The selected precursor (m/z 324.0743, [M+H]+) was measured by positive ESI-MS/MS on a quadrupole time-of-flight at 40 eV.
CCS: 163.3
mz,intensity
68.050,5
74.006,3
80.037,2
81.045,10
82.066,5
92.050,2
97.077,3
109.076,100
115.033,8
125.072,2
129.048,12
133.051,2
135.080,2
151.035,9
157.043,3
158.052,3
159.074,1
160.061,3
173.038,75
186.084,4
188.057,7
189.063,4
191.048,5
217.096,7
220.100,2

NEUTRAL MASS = 323.0664
PRECURSOR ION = C10H13F3N5O2S+
FRAGMENTS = 173.038 C6H9N2O2S+; 157.043 C6H9N2OS+; 129.048 C5H9N2S+; 115.033 C4H7N2S+; 109.076 C6H9N2+
FORMULA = C10H12F3N5O2S
RDBE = 6
GROUPS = aniline nitrogen, sulfonamide, imidazole, pyrazole, trifluoromethyl
SMILES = CCn1cc(S(=O)(=O)Nc2c[nH]nc2C(F)(F)F)nc1C
